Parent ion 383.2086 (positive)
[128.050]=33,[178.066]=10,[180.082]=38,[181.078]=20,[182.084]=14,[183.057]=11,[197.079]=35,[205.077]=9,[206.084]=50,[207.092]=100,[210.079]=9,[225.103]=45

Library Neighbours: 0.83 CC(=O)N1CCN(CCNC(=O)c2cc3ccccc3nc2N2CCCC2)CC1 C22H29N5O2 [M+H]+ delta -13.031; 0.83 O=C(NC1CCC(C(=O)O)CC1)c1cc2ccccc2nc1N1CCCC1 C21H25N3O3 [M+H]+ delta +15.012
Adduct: [M+H]+
Formula: C21H26N4O3
Fragments: 225.103 C14H13N2O+, 207.092 C14H11N2+, 206.084 C14H10N2+, 183.057 C11H7N2O+, 182.084 C12H10N2+, 181.078 C12H9N2+, 180.082 C13H10N+, 128.050 C9H6N+
Groups: amide, methoxy, carbamate, benzene ring, pyridine, piperidine, pyrrolidine
Smiles: COC(=O)N1CCCC(NC(=O)c2cc3ccccc3nc2N2CCCC2)C1
Instrument: Bruker timsTOF Pro 2
Collision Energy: 60 eV
Ccs: 192.4
